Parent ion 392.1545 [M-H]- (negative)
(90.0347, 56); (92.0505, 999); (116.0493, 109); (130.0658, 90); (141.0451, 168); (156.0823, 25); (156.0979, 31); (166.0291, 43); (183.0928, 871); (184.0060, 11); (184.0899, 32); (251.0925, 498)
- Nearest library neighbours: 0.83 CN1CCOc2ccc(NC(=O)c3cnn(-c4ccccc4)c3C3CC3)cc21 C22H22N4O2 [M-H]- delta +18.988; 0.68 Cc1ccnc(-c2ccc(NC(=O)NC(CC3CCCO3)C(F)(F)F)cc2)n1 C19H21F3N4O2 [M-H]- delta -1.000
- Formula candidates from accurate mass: C17H29Cl2F4N (+1.2 ppm), C21H23N5OS (-1.4 ppm), C12H22F2N9O2P (+4.0 ppm), C19H30Cl2FNO2 (-5.1 ppm); 99 CHNOPSFCl formulas within 10 ppm
- Formula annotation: C21H23N5OS
- Key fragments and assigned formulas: 183.0928 C12H11N2-; 166.0291 C11H4NO-; 141.0451 C9H5N2-; 92.0505 C6H6N-; 90.0347 C6H4N-
- Exam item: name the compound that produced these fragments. 3-cyclopropyl-1-phenyl-N-{4-[(pyrrolidin-1-yl)methyl]-1,3-thiazol-2-yl}-1H-pyrazole-5-carboxamide
- What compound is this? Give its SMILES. O=C(Nc1nc(CN2CCCC2)cs1)c1cc(C2CC2)nn1-c1ccccc1
- Which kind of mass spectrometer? Bruker timsTOF Pro 2
- Energy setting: 60 eV
- CCS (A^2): 276.6
